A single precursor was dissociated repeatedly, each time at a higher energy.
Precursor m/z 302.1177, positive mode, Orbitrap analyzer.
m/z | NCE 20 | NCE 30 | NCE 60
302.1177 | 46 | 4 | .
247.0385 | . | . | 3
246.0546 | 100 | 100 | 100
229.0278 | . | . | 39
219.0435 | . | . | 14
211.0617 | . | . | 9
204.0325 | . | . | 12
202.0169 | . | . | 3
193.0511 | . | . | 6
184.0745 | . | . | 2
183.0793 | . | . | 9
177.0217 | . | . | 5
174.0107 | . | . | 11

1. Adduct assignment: [M+H]+
2. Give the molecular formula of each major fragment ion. 246.0546 C11H9ClN5+, 229.0278 C11H6ClN4+
3. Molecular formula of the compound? C15H16ClN5
4. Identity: PP-2
5. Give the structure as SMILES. CC(C)(C)n1nc(-c2ccc(Cl)cc2)c2c(N)ncnc21
